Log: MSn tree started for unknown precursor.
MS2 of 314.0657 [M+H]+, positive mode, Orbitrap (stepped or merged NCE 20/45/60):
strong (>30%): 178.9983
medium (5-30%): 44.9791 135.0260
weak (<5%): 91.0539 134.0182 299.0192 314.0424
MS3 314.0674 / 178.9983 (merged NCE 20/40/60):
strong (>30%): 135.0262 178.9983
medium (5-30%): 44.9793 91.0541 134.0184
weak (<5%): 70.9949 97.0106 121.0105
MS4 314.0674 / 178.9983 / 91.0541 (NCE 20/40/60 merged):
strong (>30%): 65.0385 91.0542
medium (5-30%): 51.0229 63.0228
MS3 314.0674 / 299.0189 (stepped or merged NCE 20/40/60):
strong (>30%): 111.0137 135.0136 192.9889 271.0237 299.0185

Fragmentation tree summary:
C17H16NOS2+, minus C8H9NO gives C9H7S2+, minus C2S2 gives C7H7+
{"formula": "C17H15NOS2", "smiles": "Cc1ccccc1C(=O)NC(c1ccsc1)c1cccs1"}
